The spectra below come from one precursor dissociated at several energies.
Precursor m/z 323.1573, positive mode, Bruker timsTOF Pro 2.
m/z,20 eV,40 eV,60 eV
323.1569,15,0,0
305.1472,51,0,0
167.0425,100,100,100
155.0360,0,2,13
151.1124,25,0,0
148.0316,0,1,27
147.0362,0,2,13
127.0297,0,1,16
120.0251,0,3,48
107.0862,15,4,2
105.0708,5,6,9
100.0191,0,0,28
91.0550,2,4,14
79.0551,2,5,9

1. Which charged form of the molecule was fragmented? [M+H]+
2. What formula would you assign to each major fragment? 305.1472 C17H19F2N2O+, 167.0425 C8H5F2N2+
3. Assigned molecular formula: C17H20F2N2O2
4. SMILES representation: N#Cc1cc(F)c(NCC2CCC3(CCOCC3)C2O)c(F)c1
5. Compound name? 3,5-difluoro-4-[({1-hydroxy-8-oxaspiro[4.5]decan-2-yl}methyl)amino]benzonitrile
